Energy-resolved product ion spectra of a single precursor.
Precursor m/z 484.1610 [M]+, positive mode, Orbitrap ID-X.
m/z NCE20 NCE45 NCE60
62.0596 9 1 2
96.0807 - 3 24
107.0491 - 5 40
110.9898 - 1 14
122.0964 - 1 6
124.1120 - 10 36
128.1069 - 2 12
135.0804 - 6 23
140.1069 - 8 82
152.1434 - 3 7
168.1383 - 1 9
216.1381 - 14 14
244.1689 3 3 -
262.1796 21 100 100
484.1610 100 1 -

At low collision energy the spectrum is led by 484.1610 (C26H30NO4S2+); at high energy, 262.1796 (C16H24NO2+) takes over.
fragments	262.1796 C16H24NO2+; 216.1381 C14H18NO+; 140.1069 C8H14NO+; 135.0804 C9H11O+; 128.1069 C7H14NO+; 124.1120 C8H14N+; 110.9898 C5H3OS+; 107.0491 C7H7O+
formula	C26H30NO4S2+
class	Organoheterocyclic compounds > Quinuclidines
smiles	O=C(OC1C[N+]2(CCCOc3ccccc3)CCC1CC2)C(O)(c1cccs1)c1cccs1
name	Aclidinium
